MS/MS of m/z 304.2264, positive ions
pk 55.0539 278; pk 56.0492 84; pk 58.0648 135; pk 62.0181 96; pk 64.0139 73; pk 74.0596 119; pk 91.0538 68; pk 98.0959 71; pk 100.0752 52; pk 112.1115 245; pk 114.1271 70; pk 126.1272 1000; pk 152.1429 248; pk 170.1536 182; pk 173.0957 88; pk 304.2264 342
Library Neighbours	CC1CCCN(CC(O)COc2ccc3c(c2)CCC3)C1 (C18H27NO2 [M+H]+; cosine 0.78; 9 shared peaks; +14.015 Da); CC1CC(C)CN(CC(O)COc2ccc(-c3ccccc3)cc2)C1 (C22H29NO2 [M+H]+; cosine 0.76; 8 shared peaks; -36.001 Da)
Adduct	[M+H]+
Neutral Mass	303.2198
Candidate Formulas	C14H30ClN5 (+0.5 ppm), C19H29NO2 (-2.3 ppm), C12H26FN7O (+2.8 ppm), C12H29N7S (-4.6 ppm)
Formula	C19H29NO2
Precursor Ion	C19H30NO2+
Fragments	173.0957 C12H13O+; 170.1536 C10H20NO+; 152.1429 C10H18N+; 126.1272 C8H16N+; 112.1115 C7H14N+; 74.0596 C3H8NO+; 58.0648 C3H8N+; 55.0539 C4H7+
Diagnostic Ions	91.0538 = benzyl/tropylium
Name	1-(2,6-dimethylpiperidyl)-3-(2-prop-2-enylphenoxy)propan-2-ol
Smiles	C=CCc1ccccc1OCC(O)CN1C(C)CCCC1C
Instrument	Orbitrap ID-X
Collision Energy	NCE 45
